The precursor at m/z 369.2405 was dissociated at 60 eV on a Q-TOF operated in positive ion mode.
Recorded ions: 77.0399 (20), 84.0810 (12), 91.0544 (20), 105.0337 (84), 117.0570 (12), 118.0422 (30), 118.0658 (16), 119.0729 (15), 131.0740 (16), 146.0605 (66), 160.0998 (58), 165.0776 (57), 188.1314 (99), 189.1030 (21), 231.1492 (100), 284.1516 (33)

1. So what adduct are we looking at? [M+H]+
2. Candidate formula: C20H28N6O
3. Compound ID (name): N-(5-cyclopropyl-4-methyl-4H-1,2,4-triazol-3-yl)-4-[4-(propan-2-yl)piperazin-1-yl]benzamide
4. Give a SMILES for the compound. CC(C)N1CCN(c2ccc(C(=O)Nc3nnc(C4CC4)n3C)cc2)CC1
